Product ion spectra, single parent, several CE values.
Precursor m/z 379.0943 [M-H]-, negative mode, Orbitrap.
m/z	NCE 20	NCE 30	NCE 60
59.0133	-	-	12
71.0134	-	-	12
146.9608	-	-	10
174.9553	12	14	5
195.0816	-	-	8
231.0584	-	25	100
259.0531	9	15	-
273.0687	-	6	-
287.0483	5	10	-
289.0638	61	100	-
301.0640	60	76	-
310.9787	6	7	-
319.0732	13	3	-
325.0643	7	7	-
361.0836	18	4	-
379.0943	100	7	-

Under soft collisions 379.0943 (C19H20ClO6-) leads; under hard collisions 231.0584 (C14H12ClO-) leads.
Q: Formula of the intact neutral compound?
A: C19H21ClO6
Q: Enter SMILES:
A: Oc1ccc(Cc2cc(C3OC(CO)C(O)C(O)C3O)ccc2Cl)cc1
